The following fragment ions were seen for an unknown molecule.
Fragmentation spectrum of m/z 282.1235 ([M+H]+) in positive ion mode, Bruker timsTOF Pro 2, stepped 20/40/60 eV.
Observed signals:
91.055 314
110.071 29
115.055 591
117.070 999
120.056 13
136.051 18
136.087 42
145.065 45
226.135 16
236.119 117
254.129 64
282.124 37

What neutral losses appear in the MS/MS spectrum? CO (carbon monoxide) to 254.129
Neutral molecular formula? C16H15N3O2
Annotated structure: Cc1cc(Cc2noc(C3(c4ccccc4)CC3)n2)no1
Compound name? 3-[(5-methyl-1,2-oxazol-3-yl)methyl]-5-(1-phenylcyclopropyl)-1,2,4-oxadiazole
